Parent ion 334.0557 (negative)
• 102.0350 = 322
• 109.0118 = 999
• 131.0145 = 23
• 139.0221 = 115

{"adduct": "[M-H]-", "formula": "C16H14FNO4S", "precursor_ion": "C16H13FNO4S-", "rdbe": "10", "smiles": "O=C(O)Cc1ccc(NC(=O)c2cc3c(s2)CCOC3)cc1F", "instrument": "Bruker timsTOF Pro 2", "collision_energy": "60 eV", "ccs": "181.4"}
